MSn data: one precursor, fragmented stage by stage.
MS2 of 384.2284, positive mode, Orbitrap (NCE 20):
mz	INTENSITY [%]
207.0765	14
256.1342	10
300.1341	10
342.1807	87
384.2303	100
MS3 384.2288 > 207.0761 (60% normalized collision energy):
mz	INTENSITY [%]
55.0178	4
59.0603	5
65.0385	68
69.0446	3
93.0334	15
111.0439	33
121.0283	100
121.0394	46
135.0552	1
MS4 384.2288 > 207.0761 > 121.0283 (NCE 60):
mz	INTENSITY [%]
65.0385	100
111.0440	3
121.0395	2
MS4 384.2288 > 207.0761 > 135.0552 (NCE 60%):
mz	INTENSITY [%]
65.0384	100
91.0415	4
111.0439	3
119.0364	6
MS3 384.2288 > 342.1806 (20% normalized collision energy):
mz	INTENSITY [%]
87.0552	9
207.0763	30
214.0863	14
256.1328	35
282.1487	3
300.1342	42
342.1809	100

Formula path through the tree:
C22H30N3O3+ -(C12H19N)-> C10H11N2O3+ -(C3H6N2O)-> C7H5O2+
C22H30N3O3+ -(C12H19N)-> C10H11N2O3+ -(C3H4O2)-> C7H7N2O+
C22H30N3O3+ -(C3H6)-> C19H24N3O3+
Question: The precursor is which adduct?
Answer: [M+H]+
Question: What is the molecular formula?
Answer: C22H29N3O3
Question: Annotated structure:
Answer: CC(Oc1ccc(C(=O)Nc2c(C(C)C)cccc2C(C)C)cc1)C(=O)NN
